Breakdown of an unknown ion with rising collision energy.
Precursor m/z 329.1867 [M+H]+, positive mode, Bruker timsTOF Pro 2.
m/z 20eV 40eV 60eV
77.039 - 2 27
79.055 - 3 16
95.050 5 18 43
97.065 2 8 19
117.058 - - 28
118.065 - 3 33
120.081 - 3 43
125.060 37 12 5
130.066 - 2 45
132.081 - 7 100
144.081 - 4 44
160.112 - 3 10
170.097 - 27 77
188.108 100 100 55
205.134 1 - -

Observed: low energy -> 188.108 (C12H14NO+) base peak; high energy -> 132.081 (C9H10N+) base peak.
Fragment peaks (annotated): 188.108 C12H14NO+, 170.097 C12H12N+, 160.112 C11H14N+, 144.081 C10H10N+, 132.081 C9H10N+, 130.066 C9H8N+, 125.060 C7H9O2+, 120.081 C8H10N+
Which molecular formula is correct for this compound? C19H24N2O3
Which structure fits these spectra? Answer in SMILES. C(COC)(NC(C)c1cccc(N2CCCC2=O)c1)c1ccco1
